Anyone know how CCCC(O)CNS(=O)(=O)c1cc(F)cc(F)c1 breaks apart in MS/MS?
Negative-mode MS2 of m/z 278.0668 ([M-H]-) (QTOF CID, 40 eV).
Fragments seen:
# ABUNDANT, over 30%
113.021 [C6H3F2-]; 128.032; 191.993 [C6H4F2NO2S-]
# LESS ABUNDANT, 5 to 30%
93.014 [C6H2F-]; 108.025; 129.016; 176.982 [C6H3F2O2S-]
# LOW ABUNDANCE, up to 5%
73.008 [C6H-]; 88.019; 142.048
Ion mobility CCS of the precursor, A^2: 158.4
